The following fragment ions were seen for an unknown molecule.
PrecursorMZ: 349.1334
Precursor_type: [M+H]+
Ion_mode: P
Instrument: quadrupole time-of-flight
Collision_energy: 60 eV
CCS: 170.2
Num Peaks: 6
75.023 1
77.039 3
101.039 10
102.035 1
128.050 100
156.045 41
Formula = C16H20N4O3S
Smiles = CN(C)S(=O)(=O)N1CCN(C(=O)c2cccc3cccnc23)CC1
